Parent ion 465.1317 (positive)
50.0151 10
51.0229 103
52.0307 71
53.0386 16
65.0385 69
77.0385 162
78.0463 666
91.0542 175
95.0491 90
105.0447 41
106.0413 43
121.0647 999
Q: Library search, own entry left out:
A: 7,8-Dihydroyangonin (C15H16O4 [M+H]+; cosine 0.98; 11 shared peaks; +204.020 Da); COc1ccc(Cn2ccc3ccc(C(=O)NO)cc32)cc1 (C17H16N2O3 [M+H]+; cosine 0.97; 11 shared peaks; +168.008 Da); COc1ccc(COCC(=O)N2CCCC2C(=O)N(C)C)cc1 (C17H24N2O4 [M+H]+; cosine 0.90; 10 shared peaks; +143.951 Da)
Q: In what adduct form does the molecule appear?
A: [M+H]+
Q: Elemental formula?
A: C24H21ClN4O4
Q: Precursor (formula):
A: C24H22ClN4O4+
Q: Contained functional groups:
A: amide, methoxy, benzene ring, pyridine, pyrimidine, aryl chloride
Q: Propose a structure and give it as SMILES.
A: COc1ccc(Cn2c(=O)c3ncccc3n(CC(=O)NCc3ccccc3Cl)c2=O)cc1
Q: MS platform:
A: Orbitrap ID-X, MSn scans merged into one pseudo-MS2
Q: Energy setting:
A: stepped or merged NCE 20/30/40/60
